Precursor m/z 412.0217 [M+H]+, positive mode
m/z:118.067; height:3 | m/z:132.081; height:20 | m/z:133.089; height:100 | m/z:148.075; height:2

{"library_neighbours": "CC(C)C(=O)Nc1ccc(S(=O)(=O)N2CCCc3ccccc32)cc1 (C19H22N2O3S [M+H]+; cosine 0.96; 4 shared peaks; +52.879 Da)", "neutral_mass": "411.0140", "formula": "C17H18BrNO4S", "name": "1-(4-bromo-2,5-dimethoxybenzenesulfonyl)-1,2,3,4-tetrahydroquinoline", "smiles": "COc1cc(S(=O)(=O)N2CCCc3ccccc32)c(OC)cc1Br", "instrument": "Bruker timsTOF Pro 2", "collision_energy": "40 eV", "ccs": "179.4"}
